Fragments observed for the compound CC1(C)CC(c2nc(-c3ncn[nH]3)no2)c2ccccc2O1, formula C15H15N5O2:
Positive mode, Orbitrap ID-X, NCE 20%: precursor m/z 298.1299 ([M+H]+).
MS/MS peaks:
110.046[0.11]
148.039[0.39]
161.096[1.00]
204.088[0.04]
214.072[0.07]
242.067[0.32]
298.130[0.90]
